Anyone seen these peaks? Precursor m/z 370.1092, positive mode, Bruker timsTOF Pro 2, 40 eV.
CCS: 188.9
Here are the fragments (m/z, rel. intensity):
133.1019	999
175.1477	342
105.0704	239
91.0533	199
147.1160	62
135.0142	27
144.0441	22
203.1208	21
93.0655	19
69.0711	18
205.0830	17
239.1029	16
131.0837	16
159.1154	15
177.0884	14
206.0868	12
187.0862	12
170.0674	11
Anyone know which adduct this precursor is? [M+Na]+. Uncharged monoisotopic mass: 347.1191. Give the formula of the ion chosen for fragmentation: C18H21NNaO4S+. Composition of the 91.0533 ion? C7H7+. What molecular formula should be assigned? C18H21NO4S. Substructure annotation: sulfonamide, benzene ring. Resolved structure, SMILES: CCc1ccc(C(C)NS(=O)(=O)c2ccc3c(c2)OCCO3)cc1.
